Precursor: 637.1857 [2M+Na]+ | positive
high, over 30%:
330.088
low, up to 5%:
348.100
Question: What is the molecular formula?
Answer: C16H18ClNO3
Question: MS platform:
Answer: Bruker timsTOF Pro 2
Question: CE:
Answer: stepped 20/40/60 eV
Question: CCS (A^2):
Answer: 246.2
